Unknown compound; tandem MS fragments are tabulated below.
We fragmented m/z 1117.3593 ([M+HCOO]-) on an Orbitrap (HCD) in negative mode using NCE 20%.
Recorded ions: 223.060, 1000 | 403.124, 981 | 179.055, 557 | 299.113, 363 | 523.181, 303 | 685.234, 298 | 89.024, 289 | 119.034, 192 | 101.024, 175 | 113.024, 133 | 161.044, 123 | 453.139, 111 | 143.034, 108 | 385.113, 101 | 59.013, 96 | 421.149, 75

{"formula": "C48H64O27", "smiles": "COC(=O)C1=COC(OC2OC(CO)C(O)C(O)C2O)C(=CC)C1CC(=O)OC1C(OCCc2ccc(O)cc2)OC(COC(=O)CC2C(C(=O)OC)=COC(OC3OC(CO)C(O)C(O)C3O)C2=CC)C(O)C1O", "name": "Oleonuezhenide", "main_family": "Oleaceae"}
